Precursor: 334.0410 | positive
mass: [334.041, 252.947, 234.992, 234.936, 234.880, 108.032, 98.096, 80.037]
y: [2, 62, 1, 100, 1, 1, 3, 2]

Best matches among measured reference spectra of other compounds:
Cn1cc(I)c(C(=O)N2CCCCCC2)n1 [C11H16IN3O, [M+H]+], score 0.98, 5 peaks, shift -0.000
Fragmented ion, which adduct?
[M+H]+
Formula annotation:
C11H16IN3O
Can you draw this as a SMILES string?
CC1CCCN(C(=O)c2nn(C)cc2I)C1
Which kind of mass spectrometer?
Orbitrap ID-X
Which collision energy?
NCE 45%
